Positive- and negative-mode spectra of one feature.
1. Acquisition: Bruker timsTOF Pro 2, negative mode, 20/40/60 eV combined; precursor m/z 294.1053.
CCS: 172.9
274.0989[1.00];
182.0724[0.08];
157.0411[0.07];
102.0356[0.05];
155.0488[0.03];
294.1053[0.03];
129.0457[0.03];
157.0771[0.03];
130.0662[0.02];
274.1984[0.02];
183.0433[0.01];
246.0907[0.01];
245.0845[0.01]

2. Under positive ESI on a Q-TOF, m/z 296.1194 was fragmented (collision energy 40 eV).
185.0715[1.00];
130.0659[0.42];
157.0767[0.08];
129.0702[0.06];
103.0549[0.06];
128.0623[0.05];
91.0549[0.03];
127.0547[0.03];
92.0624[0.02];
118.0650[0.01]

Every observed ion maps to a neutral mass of 295.1126 from 294.1053 as [M-H]-; 295.1121 from 296.1194 as [M+H]+.
Elemental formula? C17H14FN3O
Which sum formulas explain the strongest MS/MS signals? from the [M+H]+ precursor, 185.0715 C11H9N2O+
Candidate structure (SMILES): Cc1ccc(-c2cc(C(=O)Nc3ccccc3F)[nH]n2)cc1
